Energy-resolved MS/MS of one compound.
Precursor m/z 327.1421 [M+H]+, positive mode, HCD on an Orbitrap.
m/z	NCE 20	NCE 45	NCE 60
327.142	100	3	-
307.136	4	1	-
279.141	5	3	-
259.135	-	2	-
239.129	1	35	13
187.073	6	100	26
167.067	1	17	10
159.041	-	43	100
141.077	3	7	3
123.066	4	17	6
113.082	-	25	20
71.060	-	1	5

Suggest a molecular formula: C15H17F3N4O. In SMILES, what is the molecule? Cc1nc(NC(=O)C(C)(C)c2cccc(C(F)(F)F)c2)nn1C.
